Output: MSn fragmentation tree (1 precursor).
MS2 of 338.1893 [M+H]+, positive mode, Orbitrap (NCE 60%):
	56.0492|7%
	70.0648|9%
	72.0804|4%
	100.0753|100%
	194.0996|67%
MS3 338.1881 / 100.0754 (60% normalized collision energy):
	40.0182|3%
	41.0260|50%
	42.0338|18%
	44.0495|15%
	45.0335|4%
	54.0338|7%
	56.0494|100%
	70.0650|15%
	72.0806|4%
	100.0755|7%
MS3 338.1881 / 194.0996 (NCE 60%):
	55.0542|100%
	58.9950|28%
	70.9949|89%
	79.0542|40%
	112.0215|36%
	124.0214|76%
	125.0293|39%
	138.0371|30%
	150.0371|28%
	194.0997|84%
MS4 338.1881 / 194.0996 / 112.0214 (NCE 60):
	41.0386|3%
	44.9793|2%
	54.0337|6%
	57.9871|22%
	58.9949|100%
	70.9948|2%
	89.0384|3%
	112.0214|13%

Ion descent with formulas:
C17H28N3O2S+, minus C12H18N2OS gives C5H10NO+
C17H28N3O2S+, minus C6H12N2O2 gives C11H16NS+, minus C6H10 gives C5H6NS+
1. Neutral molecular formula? C17H27N3O2S
2. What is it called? N-[2-(4-cyclohexyl-1,3-thiazol-2-yl)ethyl]-2-(morpholin-4-yl)acetamide
3. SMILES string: O=C(CN1CCOCC1)NCCc1nc(C2CCCCC2)cs1
